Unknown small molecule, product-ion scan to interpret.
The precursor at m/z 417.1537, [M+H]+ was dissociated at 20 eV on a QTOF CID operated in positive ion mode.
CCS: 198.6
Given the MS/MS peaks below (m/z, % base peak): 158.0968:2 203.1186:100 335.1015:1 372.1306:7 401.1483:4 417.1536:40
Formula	C21H19F3N4O2
Smiles	NC(=O)C1(c2ccccc2)CCN(Cc2nc(-c3cccc(C(F)(F)F)c3)no2)C1
